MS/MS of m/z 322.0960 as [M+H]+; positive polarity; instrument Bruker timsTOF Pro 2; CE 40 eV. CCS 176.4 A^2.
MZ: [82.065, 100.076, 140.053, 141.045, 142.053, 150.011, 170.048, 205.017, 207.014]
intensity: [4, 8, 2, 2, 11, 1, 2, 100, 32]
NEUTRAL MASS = 321.0880
PRECURSOR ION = C15H17ClN3O3+
FRAGMENTS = 205.017 C10H6ClN2O+, 142.053 C9H6N2+, 100.076 C5H10NO+, 82.065 C5H8N+
FORMULA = C15H16ClN3O3
RDBE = 9
SMILES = O=C(c1ccn(-c2cccc(Cl)c2)n1)N1CC(O)CC1CO
NAME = (3R,5S)-1-[1-(3-chlorophenyl)-1H-pyrazole-3-carbonyl]-5-(hydroxymethyl)pyrrolidin-3-ol
